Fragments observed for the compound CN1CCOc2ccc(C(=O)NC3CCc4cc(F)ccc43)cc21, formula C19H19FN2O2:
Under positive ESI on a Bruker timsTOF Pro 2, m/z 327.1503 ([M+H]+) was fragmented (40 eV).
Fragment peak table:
INTENSE	135.061 [C9H8F+]; 150.092
MODERATE	120.081 [C8H10N+]; 115.055; 176.071 [C10H10NO2+]; 133.045 [C9H6F+]
FAINT	149.083 [C9H11NO+]; 148.076 [C9H10NO+]; 193.098 [C10H13N2O2+]; 109.045 [C7H6F+]; 122.060 [C7H8NO+]
Collision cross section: 180.7
